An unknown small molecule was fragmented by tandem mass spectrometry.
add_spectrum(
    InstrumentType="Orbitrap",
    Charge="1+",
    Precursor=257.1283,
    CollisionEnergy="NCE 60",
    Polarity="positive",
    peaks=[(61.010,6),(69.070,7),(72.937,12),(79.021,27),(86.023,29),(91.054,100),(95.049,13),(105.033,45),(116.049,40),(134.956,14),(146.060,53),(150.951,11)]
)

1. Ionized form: [M+H]+
2. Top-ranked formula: C15H16N2O2
3. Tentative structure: c1nc(-c2ccccc2)oc1C(=O)NC1CCCC1
